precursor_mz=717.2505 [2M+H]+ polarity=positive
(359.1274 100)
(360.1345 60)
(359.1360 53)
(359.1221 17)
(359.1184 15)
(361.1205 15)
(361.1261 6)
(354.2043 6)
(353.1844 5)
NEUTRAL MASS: 358.1212
FORMULA: C16H18N6O2S
INSTRUMENT: Bruker timsTOF Pro 2
COLLISION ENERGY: 20 eV
CCS: 257.1
